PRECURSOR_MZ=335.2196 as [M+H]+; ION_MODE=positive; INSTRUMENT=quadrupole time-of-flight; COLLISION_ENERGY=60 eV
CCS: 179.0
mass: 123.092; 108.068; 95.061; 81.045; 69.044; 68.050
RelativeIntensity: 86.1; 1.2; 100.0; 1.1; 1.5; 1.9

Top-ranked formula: C16H26N6O2. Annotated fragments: 123.092 C7H11N2+, 95.061 C5H7N2+. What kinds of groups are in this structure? methoxy; tertiary amine; pyrrolidine; pyrazole. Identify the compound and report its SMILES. CCn1cc(CCN2CC(OC)CC2c2n[nH]c(=O)n2CC)cn1.
